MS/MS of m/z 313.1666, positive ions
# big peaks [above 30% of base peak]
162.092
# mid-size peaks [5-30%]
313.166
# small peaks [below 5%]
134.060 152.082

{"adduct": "[M+H]+", "candidate_formulas": "C11H26Cl2N6 (-0.9 ppm), C17H20N4O2 (+2.2 ppm), C10H25FN6S2 (+8.7 ppm); 31 CHNOPSFCl formulas within 10 ppm", "formula": "C17H20N4O2", "fragments": "162.092 C10H12NO+; 152.082 C7H10N3O+; 134.060 C8H8NO+", "smiles": "Cc1ccc(NC(=O)NC2CCCOC2c2ccncc2)cn1", "instrument": "Bruker timsTOF Pro 2", "collision_energy": "20 eV", "ccs": "174.6"}
